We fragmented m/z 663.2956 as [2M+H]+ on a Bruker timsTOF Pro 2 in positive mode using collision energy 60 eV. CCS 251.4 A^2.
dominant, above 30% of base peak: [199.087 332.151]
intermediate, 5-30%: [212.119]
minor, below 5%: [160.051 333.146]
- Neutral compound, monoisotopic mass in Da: 331.1433
- Which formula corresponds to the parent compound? C19H17N5O
- Any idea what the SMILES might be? Cc1cc(C)n(-c2ccc(C(=O)N(C)c3ncccc3C#N)cc2)n1
